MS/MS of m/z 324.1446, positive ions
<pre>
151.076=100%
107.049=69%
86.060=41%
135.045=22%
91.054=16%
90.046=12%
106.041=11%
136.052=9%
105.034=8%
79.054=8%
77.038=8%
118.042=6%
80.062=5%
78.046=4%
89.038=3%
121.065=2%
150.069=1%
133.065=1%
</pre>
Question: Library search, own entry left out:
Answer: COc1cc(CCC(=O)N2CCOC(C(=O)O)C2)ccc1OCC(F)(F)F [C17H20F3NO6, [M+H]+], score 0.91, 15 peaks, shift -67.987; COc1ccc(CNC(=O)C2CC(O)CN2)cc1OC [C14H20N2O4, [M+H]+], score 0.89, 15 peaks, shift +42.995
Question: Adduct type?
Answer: [M+H]+
Question: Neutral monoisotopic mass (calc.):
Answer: 323.1369
Question: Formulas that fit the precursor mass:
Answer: C16H21NO6 (+1.3 ppm), C14H23F2NO3S (+2.0 ppm), C16H22ClN3O2 (-8.5 ppm), C14H20F3NO4 (+8.9 ppm), C11H19F2N5O4 (-9.9 ppm); 35 CHNOPSFCl formulas within 10 ppm
Question: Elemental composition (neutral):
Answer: C16H21NO6
Question: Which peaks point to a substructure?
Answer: 107.049 = hydroxybenzyl, 91.054 = benzyl/tropylium, 77.038 = phenyl
Question: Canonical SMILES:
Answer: c1(OC)ccc(CCC(=O)N2CCOCC2C(=O)O)cc1OC
Question: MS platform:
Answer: Bruker timsTOF Pro 2
Question: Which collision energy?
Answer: 60 eV
Question: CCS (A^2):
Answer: 175.9
